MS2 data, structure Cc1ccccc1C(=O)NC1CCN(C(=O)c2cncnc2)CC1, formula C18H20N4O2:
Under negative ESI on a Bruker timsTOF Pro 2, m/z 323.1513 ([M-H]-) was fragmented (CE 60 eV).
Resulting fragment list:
79.0298|100
80.0485|4
91.0548|60
96.0445|15
107.0243|7
109.0401|4
116.0507|11
122.0370|3
123.0566|21
133.0673|8
134.0376|7
146.0375|4
160.0783|38
161.0724|5
168.0563|6
